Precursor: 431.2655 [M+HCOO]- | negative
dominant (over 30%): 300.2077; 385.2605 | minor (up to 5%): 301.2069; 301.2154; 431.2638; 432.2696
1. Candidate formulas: C17H34F4N4O (+1.1 ppm), C22H34N4O2 (-2.3 ppm), C17H37F3N4S (-4.7 ppm); 25 CHNOPSFCl formulas within 10 ppm
2. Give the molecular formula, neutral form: C22H34N4O2
3. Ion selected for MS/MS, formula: C23H35N4O4-
4. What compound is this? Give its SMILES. c1cccc(CN2CCC(NC(=O)C3CCCN3C(=O)NC(C)C)CC2)c1C
5. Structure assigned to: (2S)-N2-{1-[(2-methylphenyl)methyl]piperidin-4-yl}-N1-(propan-2-yl)pyrrolidine-1,2-dicarboxamide
6. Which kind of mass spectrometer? Bruker timsTOF Pro 2
7. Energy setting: 20 eV
8. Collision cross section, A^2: 211.6
